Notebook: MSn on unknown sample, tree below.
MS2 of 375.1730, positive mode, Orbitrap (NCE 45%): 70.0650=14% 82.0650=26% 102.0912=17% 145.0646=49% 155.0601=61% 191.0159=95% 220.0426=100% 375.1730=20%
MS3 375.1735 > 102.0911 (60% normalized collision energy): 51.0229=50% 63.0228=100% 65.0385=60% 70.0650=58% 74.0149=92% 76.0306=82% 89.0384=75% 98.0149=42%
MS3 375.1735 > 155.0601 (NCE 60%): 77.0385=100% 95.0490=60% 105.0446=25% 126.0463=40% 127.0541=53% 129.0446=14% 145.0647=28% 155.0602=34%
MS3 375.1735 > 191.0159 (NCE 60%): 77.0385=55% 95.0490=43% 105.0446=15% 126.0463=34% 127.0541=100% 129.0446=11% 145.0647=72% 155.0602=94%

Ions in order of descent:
C20H27N2O3S+ -(C15H15NO2S)-> C5H12NO+
C20H27N2O3S+ -(C10H20N2O)-> C10H7O2S+
Adduct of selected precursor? [M+H]+
Formula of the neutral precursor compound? C20H26N2O3S
Resolved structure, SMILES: c1(S(=O)(=O)N2CCC(N3CCC(OC)C3)CC2)cccc2ccccc12
